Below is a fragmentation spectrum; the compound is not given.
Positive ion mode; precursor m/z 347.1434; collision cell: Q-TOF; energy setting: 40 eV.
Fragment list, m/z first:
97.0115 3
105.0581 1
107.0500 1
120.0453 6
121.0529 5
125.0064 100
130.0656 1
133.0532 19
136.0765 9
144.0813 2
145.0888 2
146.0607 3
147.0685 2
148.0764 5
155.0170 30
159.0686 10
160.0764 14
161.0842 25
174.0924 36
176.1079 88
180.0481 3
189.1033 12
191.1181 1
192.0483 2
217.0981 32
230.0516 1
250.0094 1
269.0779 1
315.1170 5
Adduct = [M+H]+
Formula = C18H22N2O3S
Smiles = COCc1ccsc1C(=O)NC1CCN(c2ccccc2OC)C1
